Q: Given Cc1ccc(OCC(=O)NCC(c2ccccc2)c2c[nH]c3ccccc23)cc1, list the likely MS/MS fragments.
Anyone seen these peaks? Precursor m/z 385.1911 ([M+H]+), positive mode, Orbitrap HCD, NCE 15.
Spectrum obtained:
(120.080,2%) C8H10N+ / (132.080,7%) C9H10N+ / (220.112,100%) C16H14N+ / (240.138,4%) C16H18NO+ / (268.133,73%) C17H18NO2+ / (385.191,3%) C25H25N2O2+
